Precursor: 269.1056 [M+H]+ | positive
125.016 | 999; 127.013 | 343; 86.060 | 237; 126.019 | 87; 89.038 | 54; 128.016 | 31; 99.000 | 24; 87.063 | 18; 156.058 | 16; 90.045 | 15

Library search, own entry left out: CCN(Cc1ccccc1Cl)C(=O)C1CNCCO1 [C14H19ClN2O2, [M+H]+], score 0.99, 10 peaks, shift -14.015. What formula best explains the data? C13H17ClN2O2. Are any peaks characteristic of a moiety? 125.016 = chlorobenzyl. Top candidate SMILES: C(c1ccccc1Cl)N(C)C(=O)C1CNCCO1. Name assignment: N-[(2-chlorophenyl)methyl]-N-methylmorpholine-2-carboxamide. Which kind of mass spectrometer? Bruker timsTOF Pro 2. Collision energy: 40 eV. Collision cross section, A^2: 159.2.
